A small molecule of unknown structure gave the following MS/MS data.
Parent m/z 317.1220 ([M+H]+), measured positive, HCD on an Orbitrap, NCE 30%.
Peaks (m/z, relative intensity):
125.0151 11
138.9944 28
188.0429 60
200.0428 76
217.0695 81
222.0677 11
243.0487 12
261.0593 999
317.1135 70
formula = C13H15F3N4O2
smiles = CC(C)(C)OC(=O)NCc1nnc2cc(C(F)(F)F)ccn12
